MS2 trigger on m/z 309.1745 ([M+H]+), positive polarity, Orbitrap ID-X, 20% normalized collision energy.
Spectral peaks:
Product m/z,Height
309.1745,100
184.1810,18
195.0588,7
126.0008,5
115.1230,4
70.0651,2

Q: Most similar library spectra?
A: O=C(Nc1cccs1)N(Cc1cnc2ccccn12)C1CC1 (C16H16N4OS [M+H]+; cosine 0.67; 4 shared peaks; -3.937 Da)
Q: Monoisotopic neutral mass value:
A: 308.1671
Q: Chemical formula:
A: C15H24N4OS
Q: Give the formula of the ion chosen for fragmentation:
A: C15H25N4OS+
Q: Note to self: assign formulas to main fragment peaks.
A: 195.0588 C9H11N2OS+, 184.1810 C10H22N3+, 126.0008 C5H4NOS+, 115.1230 C6H15N2+
Q: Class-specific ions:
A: 70.0651 = pyrrolinium (proline/pyrrolidine immonium)
Q: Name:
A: 1-[3-(4-ethylpiperazin-1-yl)pyrrolidin-1-yl]-2-(1,3-thiazol-5-yl)ethan-1-one
Q: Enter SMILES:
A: CCN1CCN(C2CCN(C(=O)Cc3cncs3)C2)CC1
